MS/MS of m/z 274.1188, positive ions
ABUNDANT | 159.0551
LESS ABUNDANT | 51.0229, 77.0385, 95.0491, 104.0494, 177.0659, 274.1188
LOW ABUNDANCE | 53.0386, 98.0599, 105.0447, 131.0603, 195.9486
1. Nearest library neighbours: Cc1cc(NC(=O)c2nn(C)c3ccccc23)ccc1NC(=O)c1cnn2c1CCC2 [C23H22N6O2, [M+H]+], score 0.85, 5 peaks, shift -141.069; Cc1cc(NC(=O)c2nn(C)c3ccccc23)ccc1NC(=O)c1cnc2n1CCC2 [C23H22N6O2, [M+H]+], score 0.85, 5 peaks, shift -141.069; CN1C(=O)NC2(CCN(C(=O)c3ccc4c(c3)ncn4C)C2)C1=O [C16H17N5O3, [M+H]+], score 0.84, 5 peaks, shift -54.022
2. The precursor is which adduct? [M+H]+
3. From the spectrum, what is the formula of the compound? C14H15N3O3
4. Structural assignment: Cn1nc(C(=O)N2CCC(C(=O)O)C2)c2ccccc21
5. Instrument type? Orbitrap ID-X, MSn scans merged into one pseudo-MS2
6. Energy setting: stepped or merged NCE 20/30/40/60
